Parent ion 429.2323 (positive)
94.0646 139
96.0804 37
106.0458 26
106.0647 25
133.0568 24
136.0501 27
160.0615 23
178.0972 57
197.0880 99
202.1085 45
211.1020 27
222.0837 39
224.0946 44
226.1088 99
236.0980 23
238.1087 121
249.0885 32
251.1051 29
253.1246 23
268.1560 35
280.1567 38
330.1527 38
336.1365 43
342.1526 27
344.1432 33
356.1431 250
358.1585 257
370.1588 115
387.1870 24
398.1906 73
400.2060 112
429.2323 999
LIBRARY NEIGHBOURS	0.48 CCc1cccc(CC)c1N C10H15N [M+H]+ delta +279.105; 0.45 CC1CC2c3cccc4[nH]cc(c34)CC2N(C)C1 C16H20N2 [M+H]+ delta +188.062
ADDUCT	[M+H]+
CANDIDATE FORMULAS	C21H26F2N8 (+0.4 ppm), C18H36O11 (-1.7 ppm), C18H33ClN8S (+3.0 ppm), C28H29FN2O (-3.2 ppm); 53 CHNOPSFCl formulas within 5 ppm
FORMULA	C21H26F2N8
FRAGMENTS	358.1585 C17H18F2N7+; 356.1431 C17H16F2N7+; 238.1087 C13H12N5+
CLASS	Organoheterocyclic compounds / Pyrazolopyridines
SMILES	CC(C)n1ncc2cnc(Nc3cc(C4CCNC4)nc(N4CCC(F)(F)C4)n3)cc21
INSTRUMENT	Orbitrap ID-X
COLLISION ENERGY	stepped or merged NCE 20/60
